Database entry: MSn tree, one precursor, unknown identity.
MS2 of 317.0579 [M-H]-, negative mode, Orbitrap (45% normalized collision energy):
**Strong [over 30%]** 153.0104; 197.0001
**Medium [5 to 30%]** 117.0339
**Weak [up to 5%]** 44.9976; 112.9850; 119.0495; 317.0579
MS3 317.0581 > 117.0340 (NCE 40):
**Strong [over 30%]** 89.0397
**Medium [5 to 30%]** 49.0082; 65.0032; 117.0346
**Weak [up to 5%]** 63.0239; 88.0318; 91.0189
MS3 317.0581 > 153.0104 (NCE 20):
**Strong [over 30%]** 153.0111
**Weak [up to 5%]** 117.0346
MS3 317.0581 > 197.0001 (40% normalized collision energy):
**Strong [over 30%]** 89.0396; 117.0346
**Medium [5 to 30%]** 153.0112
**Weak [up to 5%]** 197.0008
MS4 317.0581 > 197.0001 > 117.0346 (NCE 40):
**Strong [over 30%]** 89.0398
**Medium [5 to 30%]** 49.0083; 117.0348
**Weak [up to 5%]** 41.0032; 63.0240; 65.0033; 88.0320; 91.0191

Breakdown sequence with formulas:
C17H14ClO4- -(C9H9ClO3)-> C8H5O-
C17H14ClO4- -(C9H8O3)-> C8H6ClO-
C17H14ClO4- -(C8H8O)-> C9H6ClO3- -(CHClO2)-> C8H5O-
Question: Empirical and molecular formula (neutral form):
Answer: C17H15ClO4
Question: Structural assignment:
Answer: O=C(C=Cc1ccc(Cl)c(O)c1)OCCc1cccc(O)c1
